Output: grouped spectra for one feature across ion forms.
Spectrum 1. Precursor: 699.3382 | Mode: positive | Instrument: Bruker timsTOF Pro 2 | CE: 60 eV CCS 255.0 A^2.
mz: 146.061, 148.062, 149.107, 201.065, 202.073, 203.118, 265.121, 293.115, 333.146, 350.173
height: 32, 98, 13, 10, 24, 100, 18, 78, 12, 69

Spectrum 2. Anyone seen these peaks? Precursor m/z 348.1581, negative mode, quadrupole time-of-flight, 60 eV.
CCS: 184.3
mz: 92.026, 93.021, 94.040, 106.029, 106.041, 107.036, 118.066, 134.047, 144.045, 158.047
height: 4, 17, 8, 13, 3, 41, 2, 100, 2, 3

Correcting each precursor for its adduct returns 349.1655 from 699.3382 as [2M+H]+, 349.1654 from 348.1581 as [M-H]-.
formula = C18H19N7O
fragments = from the [M-H]- precursor, 158.047 C7H4N5-; 134.047 C5H4N5-
name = (4S,5R)-1-cyclopropyl-5-(pyridin-3-yl)-4-[({[1,2,4]triazolo[4,3-a]pyrazin-8-yl}amino)methyl]pyrrolidin-2-one
smiles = O=C1CC(CNc2nccn3cnnc23)C(c2cccnc2)N1C1CC1
